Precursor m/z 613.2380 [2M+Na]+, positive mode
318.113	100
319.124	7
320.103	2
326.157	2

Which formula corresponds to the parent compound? C15H21NO3S
Main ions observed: 318.113 C15H21NNaO3S+
Instrument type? Bruker timsTOF Pro 2
Collision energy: 40 eV
CCS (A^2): 222.5
